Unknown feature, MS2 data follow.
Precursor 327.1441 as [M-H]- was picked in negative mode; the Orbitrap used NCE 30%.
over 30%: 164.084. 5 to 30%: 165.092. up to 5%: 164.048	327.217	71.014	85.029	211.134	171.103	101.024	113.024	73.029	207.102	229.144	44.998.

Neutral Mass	328.1522
Precursor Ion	C16H23O7-
Formula	C16H24O7
Class	Carbohydrates and carbohydrate conjugates
Smiles	Cc1cc(O)c(C(C)C)cc1OC1OC(CO)C(O)C(O)C1O
Name	Zataroside B
